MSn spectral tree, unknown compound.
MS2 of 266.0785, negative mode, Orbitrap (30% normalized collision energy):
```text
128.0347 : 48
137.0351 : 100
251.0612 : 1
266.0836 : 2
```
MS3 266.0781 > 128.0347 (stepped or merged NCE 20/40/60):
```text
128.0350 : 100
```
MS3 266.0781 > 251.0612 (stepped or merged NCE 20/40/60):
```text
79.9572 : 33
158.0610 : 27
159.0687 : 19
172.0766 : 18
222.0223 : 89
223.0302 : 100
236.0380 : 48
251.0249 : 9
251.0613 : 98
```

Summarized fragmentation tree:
C11H12N3O5- -(C6H6N2O2)-> C5H6NO3-
{"adduct": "[M-H]-", "formula": "C11H13N3O5", "class": "Organic acids and derivatives > Carboxylic acids and derivatives > Amino acids, peptides, and analogues", "smiles": "NC(CCC(=O)Nc1ccc([N+](=O)[O-])cc1)C(=O)O"}
